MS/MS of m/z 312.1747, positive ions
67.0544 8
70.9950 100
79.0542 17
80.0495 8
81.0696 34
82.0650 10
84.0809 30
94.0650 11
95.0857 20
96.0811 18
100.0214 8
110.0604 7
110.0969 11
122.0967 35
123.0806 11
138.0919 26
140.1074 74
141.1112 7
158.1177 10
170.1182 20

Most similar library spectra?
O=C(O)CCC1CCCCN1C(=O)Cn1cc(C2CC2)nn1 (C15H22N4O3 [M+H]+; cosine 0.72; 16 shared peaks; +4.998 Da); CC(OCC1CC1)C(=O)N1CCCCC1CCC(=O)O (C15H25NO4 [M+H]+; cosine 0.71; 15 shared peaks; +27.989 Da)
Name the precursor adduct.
[M+H]+
Formula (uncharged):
C15H25N3O2S
Product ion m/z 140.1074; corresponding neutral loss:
C7H12N2OS
SMILES:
CC(C)(C)OC(=O)CCC1CCCCN1Cc1csnn1
Instrument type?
Bruker timsTOF Pro 2
Energy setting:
60 eV
CCS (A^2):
172.8
